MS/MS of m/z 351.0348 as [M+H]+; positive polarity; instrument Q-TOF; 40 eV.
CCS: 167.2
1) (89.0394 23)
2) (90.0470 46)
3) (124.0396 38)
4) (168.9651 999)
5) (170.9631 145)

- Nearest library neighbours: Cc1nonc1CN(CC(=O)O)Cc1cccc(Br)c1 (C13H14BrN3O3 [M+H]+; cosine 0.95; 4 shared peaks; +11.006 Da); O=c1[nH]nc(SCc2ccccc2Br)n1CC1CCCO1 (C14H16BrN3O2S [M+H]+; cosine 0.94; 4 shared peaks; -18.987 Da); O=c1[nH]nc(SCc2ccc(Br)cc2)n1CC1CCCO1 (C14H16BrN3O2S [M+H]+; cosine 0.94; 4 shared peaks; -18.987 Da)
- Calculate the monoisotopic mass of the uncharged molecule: 350.0266
- Formula: C15H15BrN2O3
- Interpreted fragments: 168.9651 C7H6Br+, 124.0396 C6H6NO2+, 90.0470 C7H6+
- Structure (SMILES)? Brc1ccccc1CN(C)C(=O)CN1C(=O)C2CC2C1=O
